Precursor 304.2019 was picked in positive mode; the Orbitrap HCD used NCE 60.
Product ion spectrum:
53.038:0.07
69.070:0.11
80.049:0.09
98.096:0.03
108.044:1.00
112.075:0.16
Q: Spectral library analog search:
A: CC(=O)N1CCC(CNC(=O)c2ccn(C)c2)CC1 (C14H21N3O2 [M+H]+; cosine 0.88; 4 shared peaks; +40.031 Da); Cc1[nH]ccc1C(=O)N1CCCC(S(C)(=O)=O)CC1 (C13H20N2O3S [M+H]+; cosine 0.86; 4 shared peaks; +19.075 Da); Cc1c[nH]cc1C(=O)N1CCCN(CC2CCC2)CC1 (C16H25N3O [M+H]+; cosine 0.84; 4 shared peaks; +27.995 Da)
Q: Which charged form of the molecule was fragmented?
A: [M+H]+
Q: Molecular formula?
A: C17H25N3O2
Q: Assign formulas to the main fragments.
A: 112.075 C6H10NO+, 108.044 C6H6NO+, 98.096 C6H12N+, 80.049 C5H6N+, 69.070 C5H9+, 53.038 C4H5+
Q: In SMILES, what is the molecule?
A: Cn1cccc1C(=O)N1CCC(C(=O)N2CCCCC2)CC1
Q: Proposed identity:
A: 1-(1-methyl-1H-pyrrole-2-carbonyl)-4-(piperidine-1-carbonyl)piperidine
